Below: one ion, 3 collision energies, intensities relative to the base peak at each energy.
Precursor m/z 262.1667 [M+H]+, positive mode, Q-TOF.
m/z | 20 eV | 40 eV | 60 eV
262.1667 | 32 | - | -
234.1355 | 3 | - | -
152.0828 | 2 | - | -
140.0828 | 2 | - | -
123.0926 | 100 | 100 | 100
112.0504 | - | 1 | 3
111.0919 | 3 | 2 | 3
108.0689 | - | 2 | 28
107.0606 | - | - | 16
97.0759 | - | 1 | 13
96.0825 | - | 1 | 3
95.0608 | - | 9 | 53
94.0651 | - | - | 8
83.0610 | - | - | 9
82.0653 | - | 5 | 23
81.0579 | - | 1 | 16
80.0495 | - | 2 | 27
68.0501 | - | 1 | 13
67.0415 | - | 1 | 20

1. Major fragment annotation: 123.0926 C7H11N2+, 108.0689 C6H8N2+, 107.0606 C6H7N2+, 97.0759 C5H9N2+, 95.0608 C5H7N2+, 80.0495 C5H6N+
2. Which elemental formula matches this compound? C13H19N5O
3. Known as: 6-ethoxy-N-[(3-ethyl-1-methyl-1H-pyrazol-4-yl)methyl]pyrimidin-4-amine
4. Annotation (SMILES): CCOc1cc(NCc2cn(C)nc2CC)ncn1
